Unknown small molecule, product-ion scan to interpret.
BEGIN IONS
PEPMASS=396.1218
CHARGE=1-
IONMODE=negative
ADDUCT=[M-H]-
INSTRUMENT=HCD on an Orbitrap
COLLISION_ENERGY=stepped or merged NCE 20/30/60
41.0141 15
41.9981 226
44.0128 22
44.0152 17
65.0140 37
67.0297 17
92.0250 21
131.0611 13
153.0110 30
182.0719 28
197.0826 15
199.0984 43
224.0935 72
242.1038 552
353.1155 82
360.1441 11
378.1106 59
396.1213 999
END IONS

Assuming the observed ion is [M-H]-, M is 396.1218 + 1.0073 = 397.1291 Da.
Entry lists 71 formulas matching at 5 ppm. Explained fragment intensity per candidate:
C18H24FN3O2S2 -0.8 ppm, 94%
C14H21F2N3O8 -1.5 ppm, 94%
C18H16FN7O3 -2.0 ppm, 94%
C20H20ClN5O2 -3.7 ppm, 97%
m/z 360.1441 -> C20H18N5O2- (from C20H20ClN5O2); no match within C14H21F2N3O8.
Formula C20H20ClN5O2 matches the most product ion signal (-3.7 ppm, 13 rings plus double bonds).
Given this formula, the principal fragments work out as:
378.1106 C20H17ClN5O-, loss of water (H2O)
353.1155 C19H18ClN4O-, loss of isocyanic acid (CHNO)
242.1038 C12H12N5O-, loss of C8H7ClO
224.0935 C12H10N5-, loss of C8H9ClO2
41.9981 CNO-, loss of C19H19ClN4O; cyanate
Bond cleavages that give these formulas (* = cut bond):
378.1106 *c1ccc(CCNc2ncc(C(N)=O)c(NCc3ccccc3)n2)cc1Cl
353.1155 *c1cnc(NCCc2ccc(O)c(Cl)c2)nc1NCc1ccccc1
242.1038 *Nc1ncc(C(N)=O)c(NCc2ccccc2)n1
Pretty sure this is NC(=O)c1cnc(NCCc2ccc(O)c(Cl)c2)nc1NCc1ccccc1 - formula checks out as C20H20ClN5O2.
